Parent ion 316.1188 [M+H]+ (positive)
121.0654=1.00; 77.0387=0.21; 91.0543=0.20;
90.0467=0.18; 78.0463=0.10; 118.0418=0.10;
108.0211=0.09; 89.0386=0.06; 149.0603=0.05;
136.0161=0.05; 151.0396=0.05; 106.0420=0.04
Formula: C17H17NO5
Fragments: 121.0654 C8H9O+, 91.0543 C7H7+, 90.0467 C7H6+, 78.0463 C6H6+, 77.0387 C6H5+
Smiles: COC(=O)c1ccc(CNC(=O)c2cccc(OC)c2O)cc1
Instrument: Bruker timsTOF Pro 2
Collision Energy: 60 eV
Ccs: 178.5
